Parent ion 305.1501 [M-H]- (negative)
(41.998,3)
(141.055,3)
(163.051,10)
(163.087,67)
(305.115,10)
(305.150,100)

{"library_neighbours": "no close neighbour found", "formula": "C16H22N2O4", "smiles": "CC(C)c1ccc(C(=O)NC2(CC(=O)O)CCOCC2)nc1", "instrument": "Orbitrap ID-X", "collision_energy": "NCE 20"}
